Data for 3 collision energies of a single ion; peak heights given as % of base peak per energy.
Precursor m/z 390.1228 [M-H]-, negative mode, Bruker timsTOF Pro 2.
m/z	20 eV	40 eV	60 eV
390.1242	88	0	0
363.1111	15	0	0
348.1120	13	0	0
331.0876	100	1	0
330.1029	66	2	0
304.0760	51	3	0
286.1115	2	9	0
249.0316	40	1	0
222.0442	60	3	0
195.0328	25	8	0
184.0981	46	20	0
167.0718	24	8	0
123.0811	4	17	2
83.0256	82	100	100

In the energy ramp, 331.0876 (C17H16ClN2O3-) starts as the base peak and 83.0256 (C3H3N2O-) ends as it.
Fragments: 363.1111 C18H20ClN2O4-, 348.1120 C17H19ClN3O3-, 331.0876 C17H16ClN2O3-, 330.1029 C17H17ClN3O2-, 222.0442 C10H9ClN3O-, 195.0328 C9H8ClN2O-, 184.0981 C9H14NO3-, 167.0718 C9H11O3-
Formula: C19H22ClN3O4
Smiles: c1cc(C(NC(=O)CC2CCC(C(=O)O)CC2)c2noc(C)n2)ccc1Cl
